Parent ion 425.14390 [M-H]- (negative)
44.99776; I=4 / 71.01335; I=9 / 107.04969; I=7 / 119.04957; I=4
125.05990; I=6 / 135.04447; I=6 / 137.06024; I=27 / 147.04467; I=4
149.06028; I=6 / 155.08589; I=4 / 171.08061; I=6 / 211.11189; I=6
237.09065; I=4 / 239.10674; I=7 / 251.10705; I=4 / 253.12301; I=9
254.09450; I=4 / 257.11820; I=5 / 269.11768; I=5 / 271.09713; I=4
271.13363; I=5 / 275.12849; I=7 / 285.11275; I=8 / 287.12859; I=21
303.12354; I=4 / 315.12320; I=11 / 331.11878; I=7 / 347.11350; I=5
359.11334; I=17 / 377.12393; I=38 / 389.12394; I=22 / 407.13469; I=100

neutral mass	426.1526
candidate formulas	C15H20F2N10OS (+0.3 ppm), C26H28Cl2O (-1.3 ppm), C20H26O10 (-3.3 ppm); 107 CHNOPSFCl formulas within 5 ppm
formula	C20H26O10
fragments	407.13469 C20H23O9-, 389.12394 C20H21O8-, 377.12393 C19H21O8-, 287.12859 C17H19O4-, 137.06024 C8H9O2-
neutral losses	H2O (water) to 407.13469, H4O2 (two waters) to 389.12394
np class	Terpenoids; Triterpenoids; Quassinoids
smiles	CC1=CC(=O)C(O)C2(C)C1CC1OC(=O)C(O)C3(O)C4(CO)OCC13C2C(O)C4O
name	yadanziolide A
reported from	Brucea javanica, Brucea mollis
instrument	Orbitrap ID-X, MSn scans merged into one pseudo-MS2
collision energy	merged NCE 15/20/40/60
